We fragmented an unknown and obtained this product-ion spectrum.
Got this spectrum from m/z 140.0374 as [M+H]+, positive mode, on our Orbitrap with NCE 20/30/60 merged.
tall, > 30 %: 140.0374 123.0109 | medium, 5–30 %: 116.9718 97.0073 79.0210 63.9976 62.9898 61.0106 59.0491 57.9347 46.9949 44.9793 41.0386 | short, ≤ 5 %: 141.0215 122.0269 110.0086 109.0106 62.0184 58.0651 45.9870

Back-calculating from [M+H]+, 140.0374 - 1.0073 yields a neutral mass of 139.0301 Da.
Of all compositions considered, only C3H9NO3S agrees within 5 ppm (error -1.4 ppm, RDBE 0).
Breaking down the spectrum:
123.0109 C3H7O3S+, loss of ammonia (H3N)
79.0210 C2H7OS+, loss of CH3NO2
63.9976 CH4OS+, loss of C2H6NO2
61.0106 C2H5S+, loss of CH5NO3
46.9949 CH3S+, loss of C2H7NO3
44.9793 CHS+, loss of C2H9NO3
41.0386 C3H5+, loss of H5NO3S
Annotated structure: 3-Amino-1-propanesulfonic acid (C3H9NO3S), NCCCS(=O)(=O)O
Closely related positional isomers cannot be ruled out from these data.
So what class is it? Organic acids and derivatives > Organic sulfonic acids and derivatives > Organosulfonic acids and derivatives
